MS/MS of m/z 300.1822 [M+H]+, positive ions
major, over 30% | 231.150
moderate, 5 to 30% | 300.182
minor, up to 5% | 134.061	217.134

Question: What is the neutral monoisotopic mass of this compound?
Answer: 299.1746
Question: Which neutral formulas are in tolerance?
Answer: C16H21N5O (+1.0 ppm), C13H22FN5O2 (-2.8 ppm), C14H26N3O2P (-4.5 ppm), C13H27F2NO2S (+6.2 ppm); 16 CHNOPSFCl formulas within 10 ppm
Question: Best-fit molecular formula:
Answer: C16H21N5O
Question: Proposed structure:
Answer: NC(=O)c1cccc(CN2CCCCC2Cn2ccnn2)c1
Question: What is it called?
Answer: 3-({2-[(1H-1,2,3-triazol-1-yl)methyl]piperidin-1-yl}methyl)benzamide
Question: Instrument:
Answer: Bruker timsTOF Pro 2
Question: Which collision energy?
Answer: 20 eV
Question: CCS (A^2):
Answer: 163.3
